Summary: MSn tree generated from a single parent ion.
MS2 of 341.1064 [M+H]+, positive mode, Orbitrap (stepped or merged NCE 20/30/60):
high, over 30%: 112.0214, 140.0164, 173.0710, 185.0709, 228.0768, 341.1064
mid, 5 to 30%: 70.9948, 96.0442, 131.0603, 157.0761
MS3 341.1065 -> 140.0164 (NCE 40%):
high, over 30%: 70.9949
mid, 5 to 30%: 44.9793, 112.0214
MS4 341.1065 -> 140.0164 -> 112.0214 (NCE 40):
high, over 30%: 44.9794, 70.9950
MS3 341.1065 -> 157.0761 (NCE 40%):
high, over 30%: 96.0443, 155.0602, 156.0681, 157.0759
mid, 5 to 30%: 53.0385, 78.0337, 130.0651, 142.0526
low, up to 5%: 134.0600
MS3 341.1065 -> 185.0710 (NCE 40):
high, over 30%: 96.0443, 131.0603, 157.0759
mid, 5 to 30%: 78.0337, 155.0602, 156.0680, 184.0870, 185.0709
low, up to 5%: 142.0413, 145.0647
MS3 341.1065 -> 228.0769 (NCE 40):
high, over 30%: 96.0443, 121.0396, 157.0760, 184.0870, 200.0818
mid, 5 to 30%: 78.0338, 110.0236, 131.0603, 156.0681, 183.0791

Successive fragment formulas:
C17H17N4O2S+ -(C11H11N3O)-> C6H6NOS+ -(CO)-> C5H6NS+
C17H17N4O2S+ -(C7H8N2O2S)-> C10H9N2+
C17H17N4O2S+ -(C6H8N2OS)-> C11H9N2O+
C17H17N4O2S+ -(C5H7NS)-> C12H10N3O2+
Formula	C17H16N4O2S
Smiles	Cc1nc(C)c(C(=O)N2CCc3nc4ccccn4c(=O)c3C2)s1
